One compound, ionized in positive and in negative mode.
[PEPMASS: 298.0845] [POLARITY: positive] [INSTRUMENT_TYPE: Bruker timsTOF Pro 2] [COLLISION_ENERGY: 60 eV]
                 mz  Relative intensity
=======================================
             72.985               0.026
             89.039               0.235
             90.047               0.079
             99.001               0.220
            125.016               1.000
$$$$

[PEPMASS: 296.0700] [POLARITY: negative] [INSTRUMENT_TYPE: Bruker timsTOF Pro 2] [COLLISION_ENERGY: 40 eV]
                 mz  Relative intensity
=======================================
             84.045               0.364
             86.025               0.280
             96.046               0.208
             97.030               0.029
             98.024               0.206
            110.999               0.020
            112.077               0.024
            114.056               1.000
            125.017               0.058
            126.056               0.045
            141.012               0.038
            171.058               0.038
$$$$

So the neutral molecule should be 297.0772 from 298.0845 as [M+H]+; 297.0773 from 296.0700 as [M-H]-.
Formula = C14H16ClNO4
Fragments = from the [M-H]- precursor, 114.056 C5H8NO2-; 98.024 C4H4NO2-; 96.046 C5H6NO-; 86.025 C3H4NO2-; 84.045 C4H6NO-
Smiles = O=C(COCc1ccccc1Cl)NC1(C(=O)O)CCC1
